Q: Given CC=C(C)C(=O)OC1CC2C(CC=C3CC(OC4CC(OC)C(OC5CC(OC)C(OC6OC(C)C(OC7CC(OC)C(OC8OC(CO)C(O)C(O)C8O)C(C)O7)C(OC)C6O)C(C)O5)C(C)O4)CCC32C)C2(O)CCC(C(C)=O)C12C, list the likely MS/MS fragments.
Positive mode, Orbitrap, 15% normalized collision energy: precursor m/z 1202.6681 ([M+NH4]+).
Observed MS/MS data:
mz | 95.0493 | 97.0650 | 113.0600 | 145.0866 | 225.1137 | 273.1343 | 275.1138 | 313.2179
height | 278 | 400 | 1000 | 455 | 261 | 249 | 483 | 443
